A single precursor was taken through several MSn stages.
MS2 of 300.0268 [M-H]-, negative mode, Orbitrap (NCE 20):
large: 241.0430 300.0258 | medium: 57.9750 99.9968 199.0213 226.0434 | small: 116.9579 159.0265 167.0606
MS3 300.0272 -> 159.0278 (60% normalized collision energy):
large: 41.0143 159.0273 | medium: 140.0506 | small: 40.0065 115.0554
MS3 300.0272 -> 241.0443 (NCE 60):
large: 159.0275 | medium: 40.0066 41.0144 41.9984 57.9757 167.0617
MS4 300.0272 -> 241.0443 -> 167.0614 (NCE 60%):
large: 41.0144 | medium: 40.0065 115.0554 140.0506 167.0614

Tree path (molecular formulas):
C14H10N3OS2- -(C4H3N3OS)-> C10H7S-
C14H10N3OS2- -(CHNS)-> C13H9N2OS-
formula: C14H11N3OS2
smiles: N(C(=O)CSc1ccc2ccccc2c1)c1nncs1
